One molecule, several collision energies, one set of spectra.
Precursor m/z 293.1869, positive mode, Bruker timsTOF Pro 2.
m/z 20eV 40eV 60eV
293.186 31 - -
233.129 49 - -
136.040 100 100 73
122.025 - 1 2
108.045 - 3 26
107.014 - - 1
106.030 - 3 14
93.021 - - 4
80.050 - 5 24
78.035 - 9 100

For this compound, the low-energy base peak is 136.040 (C7H6NO2+) and the high-energy base peak is 78.035 (C5H4N+).
1. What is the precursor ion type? [M+H]+
2. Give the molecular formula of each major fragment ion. 233.129 C13H17N2O2+; 136.040 C7H6NO2+; 108.045 C6H6NO+; 106.030 C6H4NO+; 80.050 C5H6N+; 78.035 C5H4N+
3. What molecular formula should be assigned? C16H24N2O3
4. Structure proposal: CCCOC1CCCN(C(=O)c2cccnc2OC)CC1
